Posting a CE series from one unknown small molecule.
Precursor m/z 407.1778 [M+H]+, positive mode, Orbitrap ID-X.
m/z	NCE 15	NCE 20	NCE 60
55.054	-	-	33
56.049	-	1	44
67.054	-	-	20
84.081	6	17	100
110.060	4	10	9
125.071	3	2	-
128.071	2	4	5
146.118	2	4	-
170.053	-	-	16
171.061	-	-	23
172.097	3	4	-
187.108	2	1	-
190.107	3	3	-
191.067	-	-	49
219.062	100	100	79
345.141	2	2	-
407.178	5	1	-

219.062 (C13H9F2O+) rules the low-energy spectrum, and 84.081 (C5H10N+) rules the high-energy one.
Q: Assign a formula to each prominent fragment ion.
219.062 C13H9F2O+, 191.067 C12H9F2+, 171.061 C12H8F+, 170.053 C12H7F+, 84.081 C5H10N+, 67.054 C5H7+, 56.049 C3H6N+, 55.054 C4H7+
What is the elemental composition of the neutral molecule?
C21H24F2N2O4
Which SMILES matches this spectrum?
O=C(NCc1ccc(Oc2ccccc2F)c(F)c1)N1CCC(OCCO)CC1
